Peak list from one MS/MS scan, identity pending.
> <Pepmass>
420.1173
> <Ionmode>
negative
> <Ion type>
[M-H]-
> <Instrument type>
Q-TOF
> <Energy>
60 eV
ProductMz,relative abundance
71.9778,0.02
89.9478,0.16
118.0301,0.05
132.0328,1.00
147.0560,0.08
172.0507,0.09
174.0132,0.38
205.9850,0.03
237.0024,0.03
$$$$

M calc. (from [M-H]-): 420.1173 + 1.0073 = 421.1246 Da
Candidates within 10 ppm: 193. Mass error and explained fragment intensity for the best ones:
C26H19N3OS -0.7 ppm, 92%
C18H23N5O3S2 +0.8 ppm, 100%
C15H24FN5O4S2 -1.9 ppm, 100%
Tie-break: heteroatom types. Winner C18H23N5O3S2 (+0.8 ppm, RDBE 10); runner-up C15H24FN5O4S2 needs more element kinds.
Can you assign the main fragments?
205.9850 C8H4N3S2-, loss of C10H18N2O3
174.0132 C8H4N3S-, loss of C10H18N2O3S
147.0560 C8H7N2O-, loss of C10H15N3O2S2
Substructures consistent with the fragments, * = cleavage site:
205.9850 *Sc1nnc(Nc2ccccc2*)s1
174.0132 *c1nnc(Nc2ccccc2*)s1
The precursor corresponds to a C18H23N5O3S2 species with structure c1(SC(C)C(=O)N2CCN(C(C)=O)CC2)nnc(Nc2ccccc2OC)s1.
